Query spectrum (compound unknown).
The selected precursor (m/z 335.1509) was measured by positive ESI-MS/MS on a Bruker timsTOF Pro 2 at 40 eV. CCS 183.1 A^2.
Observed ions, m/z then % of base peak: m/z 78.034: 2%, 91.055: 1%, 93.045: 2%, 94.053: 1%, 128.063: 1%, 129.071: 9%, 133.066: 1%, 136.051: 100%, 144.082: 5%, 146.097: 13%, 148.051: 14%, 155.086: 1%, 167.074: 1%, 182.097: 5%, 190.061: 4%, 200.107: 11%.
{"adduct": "[M+H]+", "neutral_mass": "334.1430", "precursor_ion": "C19H19N4O2+", "fragments": "200.107 C13H14NO+; 148.051 C7H6N3O+; 146.097 C10H12N+; 136.051 C6H6N3O+; 129.071 C10H9+", "formula": "C19H18N4O2", "rdbe": "13", "groups": "amide; benzene ring; pyridine", "smiles": "c12ccccn1c(=O)n(CCC(=O)N1CC=C(c3ccccc3)C1)n2"}
